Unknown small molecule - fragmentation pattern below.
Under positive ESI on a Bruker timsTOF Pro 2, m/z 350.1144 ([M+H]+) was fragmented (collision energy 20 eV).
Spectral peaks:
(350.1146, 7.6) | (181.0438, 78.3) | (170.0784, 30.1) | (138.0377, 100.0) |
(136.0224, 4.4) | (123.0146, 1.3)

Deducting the [M+H]+ adduct from the precursor gives 350.1144 - 1.0073 = 349.1071 Da.
Within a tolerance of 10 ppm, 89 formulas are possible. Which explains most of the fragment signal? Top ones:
C12H15N9O2S +0.5 ppm, 100%
C11H16F5N3O4 +2.9 ppm, 100%
C17H17F2N3OS +3.1 ppm, 100%
C17H20FN3S2 -3.3 ppm, 100%
C11H19N5O6S +4.4 ppm, 100%
In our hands C17H17F2N3OS and C12H15N9O2S covered the product ions equally; we went with C17H17F2N3OS (+3.1 ppm, RDBE 10).
Explaining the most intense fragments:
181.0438 C8H9N2OS+, loss of C9H9F2N
170.0784 C9H10F2N+, loss of C8H8N2OS
138.0377 C7H8NS+, loss of C10H10F2N2O
Cleavage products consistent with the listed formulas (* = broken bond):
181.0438 *C(=O)NC(c1nccs1)C1CC1
170.0784 *N1CCc2c(F)cc(F)cc2C1
138.0377 *C(c1nccs1)C1CC1
All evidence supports C17H17F2N3OS with the connectivity O=C(NC(c1nccs1)C1CC1)N1CCc2c(F)cc(F)cc2C1.
